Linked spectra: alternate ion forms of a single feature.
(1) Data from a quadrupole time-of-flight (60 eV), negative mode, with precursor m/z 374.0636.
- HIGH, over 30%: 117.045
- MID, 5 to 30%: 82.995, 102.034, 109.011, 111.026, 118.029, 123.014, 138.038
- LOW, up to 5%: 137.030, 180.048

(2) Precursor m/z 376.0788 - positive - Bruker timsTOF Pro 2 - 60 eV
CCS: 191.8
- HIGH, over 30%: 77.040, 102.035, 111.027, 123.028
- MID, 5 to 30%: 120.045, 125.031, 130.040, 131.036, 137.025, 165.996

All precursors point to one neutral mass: 375.0709 from 374.0636 as [M-H]-; 375.0715 from 376.0788 as [M+H]+.
1. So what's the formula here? C17H17N3O3S2
2. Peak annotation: from the [M+H]+ precursor, 165.996 C7H4NO2S+; 123.028 C7H7S+; 111.027 C6H7S+; 102.035 C7H4N+; 77.040 C6H5+
3. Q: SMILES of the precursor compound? N#Cc1ccc(S(=O)(=O)NCCC(=O)N2CCc3sccc3C2)cc1
